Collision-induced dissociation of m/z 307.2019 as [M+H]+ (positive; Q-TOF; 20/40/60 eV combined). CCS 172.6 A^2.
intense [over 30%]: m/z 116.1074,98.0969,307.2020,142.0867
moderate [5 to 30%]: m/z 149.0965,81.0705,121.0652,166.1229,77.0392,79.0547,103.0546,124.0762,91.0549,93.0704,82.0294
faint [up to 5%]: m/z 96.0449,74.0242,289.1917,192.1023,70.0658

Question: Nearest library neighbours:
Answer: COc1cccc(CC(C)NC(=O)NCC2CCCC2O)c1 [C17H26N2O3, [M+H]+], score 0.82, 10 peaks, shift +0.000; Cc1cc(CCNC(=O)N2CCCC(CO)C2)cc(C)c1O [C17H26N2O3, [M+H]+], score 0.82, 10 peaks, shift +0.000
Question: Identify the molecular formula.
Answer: C17H26N2O3
Question: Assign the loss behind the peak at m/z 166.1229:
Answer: C7H11NO2
Question: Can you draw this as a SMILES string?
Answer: CCOc1ccc(CCNC(=O)N2CC(O)CCC2C)cc1
